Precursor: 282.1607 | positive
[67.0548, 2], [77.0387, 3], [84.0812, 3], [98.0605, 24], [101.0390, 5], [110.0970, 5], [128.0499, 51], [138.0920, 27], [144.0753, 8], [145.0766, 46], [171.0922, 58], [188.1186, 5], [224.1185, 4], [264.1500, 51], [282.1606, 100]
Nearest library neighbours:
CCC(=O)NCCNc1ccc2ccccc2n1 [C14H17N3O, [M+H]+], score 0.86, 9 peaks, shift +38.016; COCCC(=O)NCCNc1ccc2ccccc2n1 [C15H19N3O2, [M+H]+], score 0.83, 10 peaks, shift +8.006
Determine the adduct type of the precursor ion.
[M+H]+
Molecular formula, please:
C17H19N3O
Label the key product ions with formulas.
264.1500 C17H18N3+, 188.1186 C11H14N3+, 171.0922 C11H11N2+, 145.0766 C9H9N2+, 138.0920 C8H12NO+, 128.0499 C9H6N+, 110.0970 C7H12N+, 98.0605 C5H8NO+
Which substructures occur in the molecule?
amide; benzene ring; pyridine; alkyne
Structure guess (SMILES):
C#CCCCC(=O)NCCNc1ccc2ccccc2n1
Name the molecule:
N-{2-[(quinolin-2-yl)amino]ethyl}hex-5-ynamide
Instrument:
Bruker timsTOF Pro 2
CE:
stepped 20/40/60 eV
CCS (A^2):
168.3
